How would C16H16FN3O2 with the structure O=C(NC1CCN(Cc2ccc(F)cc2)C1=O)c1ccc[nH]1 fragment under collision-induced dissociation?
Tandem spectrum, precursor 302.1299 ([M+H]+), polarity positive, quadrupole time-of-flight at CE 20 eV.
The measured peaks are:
  (68.049,0.09) [C4H6N+]
  (94.029,0.97) [C5H4NO+]
  (109.045,0.25) [C7H6F+]
  (138.071,0.04) [C8H9FN+]
  (139.051,0.05) [C6H7N2O2+]
  (176.087,0.06) [C11H11FN+]
  (192.082,0.11) [C11H11FNO+]
  (202.067,0.19)
  (209.109,1.00) [C11H14FN2O+]
  (235.088,0.70) [C12H12FN2O2+]
  (284.119,0.43) [C16H15FN3O+]
  (302.130,0.65) [C16H17FN3O2+]
Collision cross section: 171.1
